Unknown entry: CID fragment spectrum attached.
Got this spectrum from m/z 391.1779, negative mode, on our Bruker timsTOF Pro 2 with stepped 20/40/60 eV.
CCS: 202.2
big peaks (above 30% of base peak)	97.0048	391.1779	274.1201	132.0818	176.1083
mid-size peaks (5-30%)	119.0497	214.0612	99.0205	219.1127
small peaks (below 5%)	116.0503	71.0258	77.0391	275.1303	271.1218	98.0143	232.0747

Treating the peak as [M-H]- leaves a neutral of 391.1779 + 1.0073 = 392.1852 Da.
At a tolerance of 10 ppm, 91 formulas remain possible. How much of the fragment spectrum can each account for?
C22H24N4O3 +0.9 ppm, 100%
C12H22F2N10O3 +1.9 ppm, 100%
C20H29N2O4P -3.4 ppm, 100%
C16H25N8O2P +3.5 ppm, 100%
Candidate C22H24N4O3 preferred (+0.9 ppm, RDBE 13); candidates such as C12H22F2N10O3 achieve the same coverage only with more heteroatom kinds.
With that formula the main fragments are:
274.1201 C14H16N3O3-, loss of C8H7N
214.0612 C11H8N3O2-, loss of C11H15NO
176.1083 C11H14NO-, loss of C11H9N3O2
132.0818 C9H10N-, loss of C13H13N3O3
119.0497 C8H7O-, loss of C14H16N4O2
Compound: CC1CN(C(=O)NCc2nc(Cc3ccccc3)no2)CC(c2ccccc2)O1; Formula: C22H24N4O3
The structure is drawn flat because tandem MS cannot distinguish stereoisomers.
